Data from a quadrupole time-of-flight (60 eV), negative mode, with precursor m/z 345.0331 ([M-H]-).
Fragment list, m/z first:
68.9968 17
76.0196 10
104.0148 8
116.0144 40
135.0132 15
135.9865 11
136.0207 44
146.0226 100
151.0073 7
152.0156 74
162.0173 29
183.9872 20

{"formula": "C14H10F4N2O2S", "smiles": "CS(=O)c1ccc(NC(=O)c2ccc(C(F)(F)F)nc2)cc1F"}
